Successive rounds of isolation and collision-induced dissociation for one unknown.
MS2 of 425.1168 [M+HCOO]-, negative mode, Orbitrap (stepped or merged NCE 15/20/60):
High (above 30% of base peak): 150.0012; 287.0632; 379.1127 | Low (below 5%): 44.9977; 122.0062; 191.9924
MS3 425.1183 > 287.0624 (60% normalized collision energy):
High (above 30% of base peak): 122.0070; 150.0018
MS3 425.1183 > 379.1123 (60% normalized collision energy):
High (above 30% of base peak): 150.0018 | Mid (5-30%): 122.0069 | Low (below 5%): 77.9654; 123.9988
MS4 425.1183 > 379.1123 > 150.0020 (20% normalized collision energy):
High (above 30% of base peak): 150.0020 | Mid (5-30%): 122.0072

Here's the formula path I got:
C22H21N2O5S- -(CH2O2)-> C21H19N2O3S- -(C14H15NO2)-> C7H4NOS-
What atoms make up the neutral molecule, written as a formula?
C21H20N2O3S
Q: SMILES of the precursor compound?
COc1ccc(OCC(=O)Nc2ccc(SCc3cccnc3)cc2)cc1
